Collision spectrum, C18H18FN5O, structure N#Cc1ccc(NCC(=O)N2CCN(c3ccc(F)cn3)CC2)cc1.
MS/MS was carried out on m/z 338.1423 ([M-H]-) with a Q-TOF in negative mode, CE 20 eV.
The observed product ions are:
DOMINANT [>30%]: 157.0407 [C9H5N2O-]	186.1039 [C11H12N3-]	255.1052 [C14H12FN4-]	338.1431 [C18H17FN5O-]
INTERMEDIATE [5-30%]: 117.0466	151.0318	157.0775 [C10H9N2-]	180.0952 [C9H11FN3-]	194.0735 [C9H9FN3O-]	200.0835 [C11H10N3O-]	226.0779	269.0829
MINOR [<5%]: 102.0353 [C7H4N-]	111.0375 [C5H4FN2-]	143.0611 [C9H7N2-]
